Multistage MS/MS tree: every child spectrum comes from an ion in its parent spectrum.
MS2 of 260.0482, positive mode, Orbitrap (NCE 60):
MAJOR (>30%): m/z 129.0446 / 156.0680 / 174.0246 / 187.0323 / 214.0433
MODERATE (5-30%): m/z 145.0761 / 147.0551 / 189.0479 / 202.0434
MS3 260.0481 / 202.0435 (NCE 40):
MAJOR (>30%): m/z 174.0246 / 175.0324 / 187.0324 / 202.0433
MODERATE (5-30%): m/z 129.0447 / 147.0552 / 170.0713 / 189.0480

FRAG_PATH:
C12H10N3O2S+, minus C2H2O2 gives C10H8N3S+
1. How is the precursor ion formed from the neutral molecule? [M+H]+
2. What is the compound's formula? C12H9N3O2S
3. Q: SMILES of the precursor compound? O=C([O-])C[n+]1c(-c2cscn2)[nH]c2ccccc21
